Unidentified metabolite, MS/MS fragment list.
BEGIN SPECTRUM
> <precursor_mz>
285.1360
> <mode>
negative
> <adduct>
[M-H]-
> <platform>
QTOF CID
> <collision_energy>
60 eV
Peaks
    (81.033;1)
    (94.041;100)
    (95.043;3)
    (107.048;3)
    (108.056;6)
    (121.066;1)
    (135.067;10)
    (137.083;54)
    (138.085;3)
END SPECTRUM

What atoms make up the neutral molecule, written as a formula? C15H18N4O2. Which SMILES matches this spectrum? Cc1ccc(C(=O)N2CCC(c3nnc[nH]3)C2)c(O)c1C.
